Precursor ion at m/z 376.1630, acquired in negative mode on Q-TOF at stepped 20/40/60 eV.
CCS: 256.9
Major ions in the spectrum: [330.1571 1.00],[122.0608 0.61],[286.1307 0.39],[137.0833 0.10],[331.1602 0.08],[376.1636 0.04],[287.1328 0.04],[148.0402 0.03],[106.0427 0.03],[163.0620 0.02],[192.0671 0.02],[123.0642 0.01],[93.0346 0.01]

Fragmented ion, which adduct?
[M+HCOO]-
Predicted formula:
C16H21N5O3
Substance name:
1-{[2-(2-hydroxyethoxy)phenyl]methyl}-3-{5H,6H,7H,8H-[1,2,4]triazolo[1,5-a]pyridin-6-yl}urea
What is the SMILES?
O=C(NCc1ccccc1OCCO)NC1CCc2ncnn2C1
